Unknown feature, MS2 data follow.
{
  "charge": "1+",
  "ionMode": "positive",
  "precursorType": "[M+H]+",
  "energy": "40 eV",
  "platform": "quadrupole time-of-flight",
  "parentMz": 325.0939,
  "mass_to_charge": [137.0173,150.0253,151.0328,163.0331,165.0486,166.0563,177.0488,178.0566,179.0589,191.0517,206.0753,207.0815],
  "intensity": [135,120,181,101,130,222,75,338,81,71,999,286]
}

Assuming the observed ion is [M+H]+, M is 325.0939 - 1.0073 = 324.0866 Da.
Accurate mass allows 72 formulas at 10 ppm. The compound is C14H14F2N4OS (+3.0 ppm, 9 rings plus double bonds).
Fragment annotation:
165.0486 C8H9N2S+, loss of C6H6F2N2O
151.0328 C7H7N2S+, loss of C7H8F2N2O
The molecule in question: N-{[5-(difluoromethyl)-1,2-oxazol-3-yl]methyl}-6-ethyl-2-methylthieno[2,3-d]pyrimidin-4-amine (C14H14F2N4OS), SMILES CCc1cc2c(NCc3cc(C(F)F)on3)nc(C)nc2s1.
A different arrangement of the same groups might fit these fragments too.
